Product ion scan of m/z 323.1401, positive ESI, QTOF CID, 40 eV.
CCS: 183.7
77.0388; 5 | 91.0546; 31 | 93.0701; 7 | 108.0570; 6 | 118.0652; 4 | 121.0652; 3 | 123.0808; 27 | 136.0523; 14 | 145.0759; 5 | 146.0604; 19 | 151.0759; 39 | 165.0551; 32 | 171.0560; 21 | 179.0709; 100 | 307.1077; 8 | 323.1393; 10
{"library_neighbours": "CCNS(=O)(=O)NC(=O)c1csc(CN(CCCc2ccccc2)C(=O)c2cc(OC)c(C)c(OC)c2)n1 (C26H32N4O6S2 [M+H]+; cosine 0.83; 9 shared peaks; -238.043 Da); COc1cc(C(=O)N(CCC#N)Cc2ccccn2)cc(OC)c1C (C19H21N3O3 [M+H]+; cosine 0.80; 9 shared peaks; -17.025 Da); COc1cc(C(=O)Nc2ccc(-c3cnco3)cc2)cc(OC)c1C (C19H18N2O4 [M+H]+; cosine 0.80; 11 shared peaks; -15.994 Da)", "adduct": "[M+H]+", "candidate_formulas": "C13H24Cl2N4O (+0.3 ppm), C19H18N2O3 (+3.4 ppm), C14H24F2N2S2 (-6.4 ppm); 46 CHNOPSFCl formulas within 10 ppm", "formula": "C19H18N2O3", "precursor_ion": "C19H19N2O3+", "fragments": "179.0709 C10H11O3+; 171.0560 C10H7N2O+; 165.0551 C9H9O3+; 151.0759 C9H11O2+; 146.0604 C9H8NO+; 136.0523 C8H8O2+; 123.0808 C8H11O+; 91.0546 C7H7+", "smiles": "COc1cc(C(=O)Nc2cncc3ccccc23)cc(OC)c1C"}
